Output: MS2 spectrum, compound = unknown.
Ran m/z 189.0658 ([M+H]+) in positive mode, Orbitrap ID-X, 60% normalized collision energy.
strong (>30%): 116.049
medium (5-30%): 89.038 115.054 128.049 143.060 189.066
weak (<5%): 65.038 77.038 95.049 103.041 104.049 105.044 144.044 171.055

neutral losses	H2O (water) to 171.055, CH2O2 (formic acid (or H2O + CO)) to 143.060
formula	C10H8N2O2
name	2-phenyl-1H-imidazole-4-carboxylic acid
smiles	c1(-c2ncc(C(=O)O)[nH]2)ccccc1
